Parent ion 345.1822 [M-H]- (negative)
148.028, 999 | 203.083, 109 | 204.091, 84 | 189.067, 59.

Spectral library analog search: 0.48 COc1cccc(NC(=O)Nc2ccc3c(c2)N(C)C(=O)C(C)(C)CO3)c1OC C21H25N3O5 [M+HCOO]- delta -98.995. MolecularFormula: C19H26N2O4. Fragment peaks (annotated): 204.091 C11H12N2O2-, 203.083 C11H11N2O2-, 189.067 C10H9N2O2-. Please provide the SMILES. CN1C(=O)C(C)(C)COc2ccc(NC(=O)CC3(O)CCCC3)cc21. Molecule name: 2-(1-hydroxycyclopentyl)-N-(3,3,5-trimethyl-4-oxo-2,3,4,5-tetrahydro-1,5-benzoxazepin-7-yl)acetamide. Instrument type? Bruker timsTOF Pro 2. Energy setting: 60 eV. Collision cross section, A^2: 195.3.
